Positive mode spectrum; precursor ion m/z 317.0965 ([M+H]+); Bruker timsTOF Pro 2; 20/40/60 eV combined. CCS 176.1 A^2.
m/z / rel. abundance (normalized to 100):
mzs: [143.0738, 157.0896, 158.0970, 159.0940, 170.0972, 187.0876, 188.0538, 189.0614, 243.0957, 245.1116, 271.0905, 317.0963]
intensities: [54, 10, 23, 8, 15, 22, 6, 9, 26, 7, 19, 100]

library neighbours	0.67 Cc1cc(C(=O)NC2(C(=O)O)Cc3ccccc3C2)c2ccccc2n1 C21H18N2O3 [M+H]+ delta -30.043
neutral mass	316.0882
candidate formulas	C21H13FO2 (-2.3 ppm), C10H15F3N2O6 (+3.2 ppm), C16H16N2O3S (+3.4 ppm), C14H18FO5P (+5.2 ppm), C11H23Cl2N2O2P (+5.7 ppm); 65 CHNOPSFCl formulas within 10 ppm
formula	C16H16N2O3S
rdbe	10
name	3-(2-methylquinoline-4-amido)thiolane-3-carboxylic acid
smiles	Cc1cc(C(=O)NC2(C(=O)O)CCSC2)c2ccccc2n1
